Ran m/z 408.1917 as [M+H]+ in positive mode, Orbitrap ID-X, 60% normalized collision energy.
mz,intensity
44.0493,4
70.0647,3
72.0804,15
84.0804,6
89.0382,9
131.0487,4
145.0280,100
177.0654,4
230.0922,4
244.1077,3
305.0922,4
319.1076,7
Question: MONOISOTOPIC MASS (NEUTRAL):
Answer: 407.1845
Question: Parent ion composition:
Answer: C23H26N3O4+
Question: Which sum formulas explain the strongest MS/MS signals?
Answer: 145.0280 C9H5O2+; 89.0382 C7H5+; 72.0804 C4H10N+
Question: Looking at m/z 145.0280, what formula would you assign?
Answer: C9H5O2+
Question: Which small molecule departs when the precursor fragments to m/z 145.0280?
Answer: C14H21N3O2
Question: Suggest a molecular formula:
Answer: C23H25N3O4
Question: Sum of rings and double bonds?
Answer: 13
Question: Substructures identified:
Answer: ester, amide, methoxy, tertiary amine, aniline nitrogen, benzene ring, piperazine
Question: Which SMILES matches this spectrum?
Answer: CCN1CCN(c2ccc(C(=O)OC)cc2NC(=O)c2cc3ccccc3o2)CC1
